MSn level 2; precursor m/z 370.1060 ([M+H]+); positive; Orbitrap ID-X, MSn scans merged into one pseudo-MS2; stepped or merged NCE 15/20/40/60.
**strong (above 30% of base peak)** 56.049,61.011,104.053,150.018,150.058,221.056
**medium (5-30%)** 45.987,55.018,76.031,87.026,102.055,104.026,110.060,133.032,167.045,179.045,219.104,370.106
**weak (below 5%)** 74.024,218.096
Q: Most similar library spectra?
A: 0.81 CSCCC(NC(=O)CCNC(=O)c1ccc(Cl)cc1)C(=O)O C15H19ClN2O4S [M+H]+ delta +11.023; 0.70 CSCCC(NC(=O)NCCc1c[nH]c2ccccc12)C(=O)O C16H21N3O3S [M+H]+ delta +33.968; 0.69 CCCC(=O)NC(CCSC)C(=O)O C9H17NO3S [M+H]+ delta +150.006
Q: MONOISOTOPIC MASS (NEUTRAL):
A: 369.0995
Q: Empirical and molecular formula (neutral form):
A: C15H19N3O6S
Q: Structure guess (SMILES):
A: CSCCC(NC(=O)CCNC(=O)c1ccc([N+](=O)[O-])cc1)C(=O)O
